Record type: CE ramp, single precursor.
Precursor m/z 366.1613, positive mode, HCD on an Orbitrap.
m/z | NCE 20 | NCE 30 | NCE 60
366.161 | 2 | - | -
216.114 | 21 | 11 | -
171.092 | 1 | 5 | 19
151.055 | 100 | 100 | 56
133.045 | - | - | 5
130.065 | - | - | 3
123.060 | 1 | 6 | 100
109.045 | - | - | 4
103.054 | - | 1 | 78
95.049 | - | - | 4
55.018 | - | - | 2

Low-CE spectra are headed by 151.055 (C9H8FO+); high-CE spectra are headed by 123.060 (C8H8F+).
- Which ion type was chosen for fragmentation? [M+H]+
- Product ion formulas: 216.114 C12H14N3O+, 171.092 C11H11N2+, 151.055 C9H8FO+, 123.060 C8H8F+, 103.054 C8H7+
- Determine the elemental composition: C21H20FN3O2
- Proposed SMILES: Cc1nn(CC(=O)NC2CCOc3ccc(F)cc32)cc1-c1ccccc1
